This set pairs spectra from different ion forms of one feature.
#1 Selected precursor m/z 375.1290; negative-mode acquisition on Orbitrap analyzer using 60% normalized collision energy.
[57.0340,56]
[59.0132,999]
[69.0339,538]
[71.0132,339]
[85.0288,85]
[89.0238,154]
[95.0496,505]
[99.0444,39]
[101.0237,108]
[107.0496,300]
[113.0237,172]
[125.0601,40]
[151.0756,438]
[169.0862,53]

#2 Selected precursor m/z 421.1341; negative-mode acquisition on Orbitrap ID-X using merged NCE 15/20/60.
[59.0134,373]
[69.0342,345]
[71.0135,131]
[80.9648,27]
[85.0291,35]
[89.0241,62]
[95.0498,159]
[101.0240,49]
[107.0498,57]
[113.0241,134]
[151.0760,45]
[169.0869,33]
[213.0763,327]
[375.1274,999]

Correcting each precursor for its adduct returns 376.1363 from 375.1290 as [M-H]-; 376.1359 from 421.1341 as [M+HCOO]-.
State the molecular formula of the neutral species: C16H24O10. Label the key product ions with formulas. from the [M+HCOO]- precursor, 375.1274 C16H23O10-; 213.0763 C10H13O5-; 95.0498 C6H7O-; 69.0342 C4H5O-; 59.0134 C2H3O2-. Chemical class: Lipids and lipid-like molecules > Prenol lipids > Terpene glycosides. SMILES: CC1C(O)CC2C(C(=O)O)=COC(OC3OC(CO)C(O)C(O)C3O)C21. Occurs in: Strychnos lucida, Strychnos nux-vomica, Strychnos axillaris, Cistanche tubulosa and others.
